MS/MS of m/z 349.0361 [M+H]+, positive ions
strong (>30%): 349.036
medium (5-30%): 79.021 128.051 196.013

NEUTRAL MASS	348.0289
FORMULA	C14H9ClF4N2O2
FRAGMENTS	196.013 C7H6ClF3N+, 128.051 C6H7FNO+
GROUPS	phenol; urea; benzene ring; trifluoromethyl; aryl fluoride; aryl chloride
SMILES	O=C(Nc1ccc(Cl)c(C(F)(F)F)c1)Nc1ccc(O)cc1F
INSTRUMENT	Orbitrap ID-X
COLLISION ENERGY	20% (normalized)
